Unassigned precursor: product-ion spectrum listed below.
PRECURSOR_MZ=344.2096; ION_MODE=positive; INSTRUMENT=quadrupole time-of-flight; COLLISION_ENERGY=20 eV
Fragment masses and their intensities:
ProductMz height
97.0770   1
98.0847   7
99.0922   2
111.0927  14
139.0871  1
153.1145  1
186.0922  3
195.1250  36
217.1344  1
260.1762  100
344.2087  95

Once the [M+H]+ adduct is accounted for, M = 344.2096 - 1.0073 = 343.2023 Da.
Accurate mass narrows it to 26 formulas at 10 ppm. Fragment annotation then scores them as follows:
C9H27FN9O2P +4.0 ppm, 98%
C18H25N5O2 +4.4 ppm, 100%
C13H23F2N9 -6.2 ppm, 98%
C13H26ClN9 +6.9 ppm, 100%
C15H26F5N3 -6.9 ppm, 99%
Coverage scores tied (C18H25N5O2, C13H26ClN9); formula set to C18H25N5O2 (+4.4 ppm, RDBE 9).
Fragment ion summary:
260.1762 C15H22N3O+, loss of C3H4N2O
195.1250 C9H15N4O+, loss of C9H11NO
186.0922 C12H12NO+, loss of C6H14N4O
111.0927 C6H11N2+, loss of C12H15N3O2
98.0847 C5H10N2+, loss of C13H16N3O2
Pieces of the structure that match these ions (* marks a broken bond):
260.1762 *CN1CCN(CC(=O)Nc2c(C)cccc2C)CC1
195.1250 *CN1CCN(Cc2noc(C)n2)CC1
111.0927 *CN1CCN(C*)CC1
The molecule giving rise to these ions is C1CN(Cc2noc(C)n2)CCN1CC(=O)Nc1c(C)cccc1C (C18H25N5O2).
